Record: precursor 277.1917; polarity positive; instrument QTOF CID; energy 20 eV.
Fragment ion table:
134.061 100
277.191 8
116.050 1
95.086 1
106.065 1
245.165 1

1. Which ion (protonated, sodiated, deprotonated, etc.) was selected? [M+H]+
2. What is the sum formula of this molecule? C16H24N2O2
3. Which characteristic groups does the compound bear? amide; methoxy; aniline nitrogen; benzene ring
4. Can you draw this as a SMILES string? CC1(OC)CC(NC(=O)c2ccccc2NC)C1(C)C
